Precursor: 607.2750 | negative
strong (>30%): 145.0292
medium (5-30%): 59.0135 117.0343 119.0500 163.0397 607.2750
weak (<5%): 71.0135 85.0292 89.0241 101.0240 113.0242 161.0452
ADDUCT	[M-H]-
FORMULA	C31H44O12
FRAGMENTS	163.0397 C9H7O3-, 145.0292 C9H5O2-, 119.0500 C8H7O-, 117.0343 C8H5O-, 113.0242 C5H5O3-, 71.0135 C3H3O2-, 59.0135 C2H3O2-
CLASS	Terpene glycosides
NAME	ligurobustoside C
SMILES	C(=CC(=O)OC1C(CO)OC(OCC=C(C)CCC=C(C)C)C(O)C1OC1OC(C)C(O)C(O)C1O)c1ccc(O)cc1
MAIN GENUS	Ligustrum
INSTRUMENT	Orbitrap ID-X
COLLISION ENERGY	stepped or merged NCE 20/30/60
